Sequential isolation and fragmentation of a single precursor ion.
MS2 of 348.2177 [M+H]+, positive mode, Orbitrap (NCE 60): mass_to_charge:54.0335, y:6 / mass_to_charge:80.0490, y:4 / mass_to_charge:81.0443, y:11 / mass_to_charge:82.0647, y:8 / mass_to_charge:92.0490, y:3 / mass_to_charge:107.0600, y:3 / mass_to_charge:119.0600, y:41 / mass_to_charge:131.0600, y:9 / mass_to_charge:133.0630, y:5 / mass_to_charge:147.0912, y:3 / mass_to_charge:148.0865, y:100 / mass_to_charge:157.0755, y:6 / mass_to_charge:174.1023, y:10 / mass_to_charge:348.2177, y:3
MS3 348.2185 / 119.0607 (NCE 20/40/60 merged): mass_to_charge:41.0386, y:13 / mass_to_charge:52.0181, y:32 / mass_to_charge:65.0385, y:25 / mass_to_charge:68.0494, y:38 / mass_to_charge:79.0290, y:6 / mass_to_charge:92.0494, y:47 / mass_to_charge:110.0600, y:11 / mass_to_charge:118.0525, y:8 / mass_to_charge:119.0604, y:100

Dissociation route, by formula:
C21H26N5+, minus C14H19N3 gives C7H7N2+
formula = C21H25N5
smiles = CC(C)(C)c1nc2ccccc2n1C1CN(c2ccnc(C3CC3)n2)C1
